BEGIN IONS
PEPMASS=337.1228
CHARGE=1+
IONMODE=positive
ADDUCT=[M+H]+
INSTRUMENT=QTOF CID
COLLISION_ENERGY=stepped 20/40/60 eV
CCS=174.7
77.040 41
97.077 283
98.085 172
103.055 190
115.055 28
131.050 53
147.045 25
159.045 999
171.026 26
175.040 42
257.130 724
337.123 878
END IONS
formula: C16H20N2O4S
smiles: CC1CNCCN1C(=O)c1oc2ccccc2c1CS(C)(=O)=O
